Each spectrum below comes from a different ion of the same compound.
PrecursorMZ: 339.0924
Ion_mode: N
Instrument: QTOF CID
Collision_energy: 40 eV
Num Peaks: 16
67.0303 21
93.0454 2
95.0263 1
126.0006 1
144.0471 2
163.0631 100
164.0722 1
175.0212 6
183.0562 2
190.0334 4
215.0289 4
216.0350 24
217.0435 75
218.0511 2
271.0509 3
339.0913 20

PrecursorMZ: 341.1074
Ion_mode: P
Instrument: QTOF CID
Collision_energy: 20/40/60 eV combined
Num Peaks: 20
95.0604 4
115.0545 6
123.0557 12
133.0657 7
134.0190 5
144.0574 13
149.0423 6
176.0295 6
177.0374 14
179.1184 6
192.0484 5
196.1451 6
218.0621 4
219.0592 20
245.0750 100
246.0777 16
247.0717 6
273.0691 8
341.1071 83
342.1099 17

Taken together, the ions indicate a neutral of 340.0997 from 339.0924 as [M-H]-; 340.1001 from 341.1074 as [M+H]+.
Write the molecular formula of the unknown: C17H16N4O2S
Assign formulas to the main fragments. from the [M+H]+ precursor, 273.0691 C14H13N2O2S+; 245.0750 C13H13N2OS+; 219.0592 C11H11N2OS+; 123.0557 C6H7N2O+; 95.0604 C5H7N2+
Structure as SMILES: CC(C(=O)Nc1nc(-c2ccc3c(c2)CCO3)cs1)n1ccnc1
Name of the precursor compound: N-[4-(2,3-dihydro-1-benzofuran-5-yl)-1,3-thiazol-2-yl]-2-(1H-imidazol-1-yl)propanamide
